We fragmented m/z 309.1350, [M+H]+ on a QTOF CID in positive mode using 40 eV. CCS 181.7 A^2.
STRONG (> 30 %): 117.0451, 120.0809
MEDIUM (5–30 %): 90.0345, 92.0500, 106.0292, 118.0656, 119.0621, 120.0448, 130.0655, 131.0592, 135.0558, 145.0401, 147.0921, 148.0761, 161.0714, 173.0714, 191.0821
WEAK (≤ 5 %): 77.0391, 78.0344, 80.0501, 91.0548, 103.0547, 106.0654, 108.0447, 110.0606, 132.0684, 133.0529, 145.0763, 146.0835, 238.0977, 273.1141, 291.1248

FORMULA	C17H16N4O2
SMILES	Cc1nc(C(=O)NC2CCOC2c2cccnc2)ccc1C#N
